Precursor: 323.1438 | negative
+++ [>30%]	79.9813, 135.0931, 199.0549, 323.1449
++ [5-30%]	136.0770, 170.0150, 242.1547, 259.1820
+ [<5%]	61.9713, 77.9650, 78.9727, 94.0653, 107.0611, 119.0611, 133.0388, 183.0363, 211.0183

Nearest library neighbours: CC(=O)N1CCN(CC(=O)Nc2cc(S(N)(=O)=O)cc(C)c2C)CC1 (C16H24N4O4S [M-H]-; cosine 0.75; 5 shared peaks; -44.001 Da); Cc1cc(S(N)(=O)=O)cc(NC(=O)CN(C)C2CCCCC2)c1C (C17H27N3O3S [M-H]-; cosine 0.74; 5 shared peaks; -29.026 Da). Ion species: [M-H]-. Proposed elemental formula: C16H24N2O3S. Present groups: amide; sulfonamide; benzene ring. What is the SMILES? O=S(N)(=O)c1cc(NC(=O)CC2CCCCC2)ccc1CC. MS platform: Bruker timsTOF Pro 2. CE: 40 eV. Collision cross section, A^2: 180.7.
